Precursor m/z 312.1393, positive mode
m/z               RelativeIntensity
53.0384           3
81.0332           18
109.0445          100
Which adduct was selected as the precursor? [M+H]+. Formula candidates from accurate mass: C19H18FNO2 (-0.4 ppm), C12H18FN7S (-2.6 ppm), C13H24Cl2FN3 (-3.6 ppm); 17 CHNOPSFCl formulas within 5 ppm. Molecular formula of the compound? C19H18FNO2. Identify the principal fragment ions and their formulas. 109.0445 C7H6F+; 81.0332 C5H5O+. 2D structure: Fc1ccc(COc2ccccc2CNCc2ccco2)cc1. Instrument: Orbitrap ID-X. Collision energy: 60% (normalized).
